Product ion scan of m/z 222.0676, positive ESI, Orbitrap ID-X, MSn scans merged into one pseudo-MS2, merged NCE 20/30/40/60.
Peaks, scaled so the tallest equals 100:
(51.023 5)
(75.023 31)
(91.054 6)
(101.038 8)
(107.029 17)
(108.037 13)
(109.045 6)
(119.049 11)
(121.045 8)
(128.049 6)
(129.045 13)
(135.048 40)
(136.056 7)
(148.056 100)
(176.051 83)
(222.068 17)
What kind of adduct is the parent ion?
[M+H]+
m/z 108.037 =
C7H5F+
Which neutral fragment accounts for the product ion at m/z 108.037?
C3H4N3O2
Assigned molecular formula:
C10H8FN3O2
Translate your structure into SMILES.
Cc1cc(F)ccc1-n1cc(C(=O)O)nn1
